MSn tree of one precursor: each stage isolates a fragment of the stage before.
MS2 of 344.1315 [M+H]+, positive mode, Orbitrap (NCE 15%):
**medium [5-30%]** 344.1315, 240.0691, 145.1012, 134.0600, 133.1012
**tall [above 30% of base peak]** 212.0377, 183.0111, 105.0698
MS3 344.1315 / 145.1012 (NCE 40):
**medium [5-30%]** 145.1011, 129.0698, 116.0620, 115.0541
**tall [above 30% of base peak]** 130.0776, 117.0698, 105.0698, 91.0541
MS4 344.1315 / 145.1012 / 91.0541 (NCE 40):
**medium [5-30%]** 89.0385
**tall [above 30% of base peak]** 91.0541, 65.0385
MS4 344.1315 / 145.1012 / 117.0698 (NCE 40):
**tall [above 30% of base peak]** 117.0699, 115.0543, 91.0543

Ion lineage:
C19H22NO3S+, minus C8H9NO3S gives C11H13+, minus C4H6 gives C7H7+
C19H22NO3S+, minus C8H9NO3S gives C11H13+, minus C2H4 gives C9H9+
{"formula": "C19H21NO3S", "smiles": "C(=O)(c1ccc(S(C)(=O)=O)cc1)N1CC(C)(C)C1c1ccccc1"}
